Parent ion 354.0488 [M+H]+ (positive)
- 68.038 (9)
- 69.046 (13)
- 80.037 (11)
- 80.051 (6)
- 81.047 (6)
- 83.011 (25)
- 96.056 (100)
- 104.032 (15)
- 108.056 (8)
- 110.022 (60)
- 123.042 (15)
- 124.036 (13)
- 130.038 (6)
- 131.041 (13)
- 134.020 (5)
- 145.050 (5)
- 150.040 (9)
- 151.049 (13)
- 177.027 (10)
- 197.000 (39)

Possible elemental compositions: C11H15NO10S (-0.4 ppm), C12H12Cl2F3N5 (-1.9 ppm), C10H10F3N5O4S (+2.7 ppm), C10H13ClF5N3OS (+7.7 ppm), C8H18F2N3O4PS2 (-8.3 ppm); 127 CHNOPSFCl formulas within 10 ppm. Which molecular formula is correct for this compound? C10H10F3N5O4S. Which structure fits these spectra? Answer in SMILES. Cn1ncc(NS(=O)(=O)c2cnn(CC(F)(F)F)c2)c1C(=O)O. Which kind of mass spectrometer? Bruker timsTOF Pro 2. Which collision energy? 60 eV. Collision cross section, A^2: 175.8.
